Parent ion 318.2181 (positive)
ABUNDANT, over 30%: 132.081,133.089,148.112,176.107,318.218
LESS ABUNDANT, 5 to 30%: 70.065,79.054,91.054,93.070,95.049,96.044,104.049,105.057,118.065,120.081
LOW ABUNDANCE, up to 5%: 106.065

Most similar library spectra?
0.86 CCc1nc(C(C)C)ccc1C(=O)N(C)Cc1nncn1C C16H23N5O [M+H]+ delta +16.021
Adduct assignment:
[M+H]+
Identify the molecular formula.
C18H27N3O2
Fragment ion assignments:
176.107 C11H14NO+, 148.112 C10H14N+, 133.089 C9H11N+, 132.081 C9H10N+, 104.049 C7H6N+
Molecular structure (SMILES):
CCc1nc(C(C)C)ccc1C(=O)N1CCCN(C(C)=O)CC1
Instrument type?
Orbitrap ID-X, MSn scans merged into one pseudo-MS2
Collision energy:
NCE 20/30/40/60 merged
